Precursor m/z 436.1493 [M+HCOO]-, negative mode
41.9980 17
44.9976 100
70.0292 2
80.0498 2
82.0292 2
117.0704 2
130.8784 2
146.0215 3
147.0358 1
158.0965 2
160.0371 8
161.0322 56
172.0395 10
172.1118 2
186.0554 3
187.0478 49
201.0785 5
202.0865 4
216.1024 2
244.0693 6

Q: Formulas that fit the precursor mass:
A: C20H20F3N3O2 (+0.9 ppm), C11H23F2N5O8 (-1.0 ppm), C12H27FN3O8P (-2.3 ppm), C16H22N7O3P (-2.8 ppm), C18H25F3NO3P (-3.4 ppm); 58 CHNOPSFCl formulas within 5 ppm
Q: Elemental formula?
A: C20H20F3N3O2
Q: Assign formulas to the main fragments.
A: 202.0865 C12H12NO2-, 41.9980 CNO-
Q: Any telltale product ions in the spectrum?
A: 41.9980 = cyanate
Q: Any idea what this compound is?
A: 4-(2-Phenylbutanoyl)-1-[2-(trifluoromethyl)pyridin-4-yl]piperazin-2-one
Q: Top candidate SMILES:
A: CCC(C(=O)N1CCN(c2ccnc(C(F)(F)F)c2)C(=O)C1)c1ccccc1
Q: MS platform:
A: Orbitrap ID-X
Q: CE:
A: 60% (normalized)
